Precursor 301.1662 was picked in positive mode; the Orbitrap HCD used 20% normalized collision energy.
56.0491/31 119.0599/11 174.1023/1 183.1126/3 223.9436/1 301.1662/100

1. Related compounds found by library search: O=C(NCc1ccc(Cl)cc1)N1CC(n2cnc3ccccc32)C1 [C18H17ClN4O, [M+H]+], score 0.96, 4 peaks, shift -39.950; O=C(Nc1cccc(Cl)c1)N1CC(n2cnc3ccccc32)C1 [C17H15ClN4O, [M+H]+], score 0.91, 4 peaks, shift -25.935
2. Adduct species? [M+H]+
3. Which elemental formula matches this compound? C16H20N4O2
4. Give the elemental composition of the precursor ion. C16H21N4O2+
5. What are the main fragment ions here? 119.0599 C7H7N2+; 56.0491 C3H6N+
6. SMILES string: O=C(NC1CCOCC1)N1CC(n2cnc3ccccc32)C1
